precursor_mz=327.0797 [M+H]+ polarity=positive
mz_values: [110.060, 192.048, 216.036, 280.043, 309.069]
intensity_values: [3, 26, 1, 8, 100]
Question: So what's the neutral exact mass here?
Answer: 326.0725
Question: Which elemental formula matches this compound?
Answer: C17H14N2O3S
Question: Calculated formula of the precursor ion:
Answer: C17H15N2O3S+
Question: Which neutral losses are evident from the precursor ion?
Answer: H2O (water) to 309.069
Question: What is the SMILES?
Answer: OC(CNc1nc2ccccc2o1)c1ccc(-c2ccco2)s1
Question: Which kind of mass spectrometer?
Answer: Orbitrap ID-X
Question: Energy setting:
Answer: NCE 20
